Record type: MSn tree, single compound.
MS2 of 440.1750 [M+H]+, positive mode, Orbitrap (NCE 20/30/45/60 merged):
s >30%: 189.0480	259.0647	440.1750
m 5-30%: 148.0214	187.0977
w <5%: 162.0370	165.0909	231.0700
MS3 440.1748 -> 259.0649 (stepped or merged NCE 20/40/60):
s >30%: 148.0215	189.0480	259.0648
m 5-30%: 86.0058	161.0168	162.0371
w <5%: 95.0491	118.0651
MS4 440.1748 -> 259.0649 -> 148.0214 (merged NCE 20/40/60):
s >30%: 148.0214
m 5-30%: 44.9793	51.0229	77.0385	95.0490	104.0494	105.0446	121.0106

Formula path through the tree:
C22H26N5O3S+ -(C10H15NO2)-> C12H11N4OS+
Best-fit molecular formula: C22H25N5O3S. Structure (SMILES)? COc1ccc(CCNC(=O)CSc2nnc3n2CCN3c2ccccc2)cc1OC.
